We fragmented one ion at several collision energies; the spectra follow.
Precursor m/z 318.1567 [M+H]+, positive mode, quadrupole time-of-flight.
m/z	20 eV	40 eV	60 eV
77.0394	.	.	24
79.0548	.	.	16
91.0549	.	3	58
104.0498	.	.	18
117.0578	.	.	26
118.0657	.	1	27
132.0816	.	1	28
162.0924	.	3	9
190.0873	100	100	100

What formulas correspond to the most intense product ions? 190.0873 C11H12NO2+; 132.0816 C9H10N+; 118.0657 C8H8N+; 117.0578 C8H7N+; 104.0498 C7H6N+; 79.0548 C6H7+; 77.0394 C6H5+. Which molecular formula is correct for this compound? C15H19N5O3. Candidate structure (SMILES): CN(Cc1n[nH]c(=O)[nH]1)C(=O)c1ccc(N2CCOCC2)cc1.
